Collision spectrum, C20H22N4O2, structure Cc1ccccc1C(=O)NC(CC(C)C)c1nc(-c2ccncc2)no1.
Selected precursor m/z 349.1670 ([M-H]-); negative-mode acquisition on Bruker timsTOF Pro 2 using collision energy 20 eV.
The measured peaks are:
134.061 (436, C8H8NO-), 144.045 (22, C9H6NO-), 200.108 (81), 202.124 (82, C13H16NO-), 218.118 (63), 227.119 (53), 228.102 (29), 245.130 (999), 349.168 (156, C20H21N4O2-)
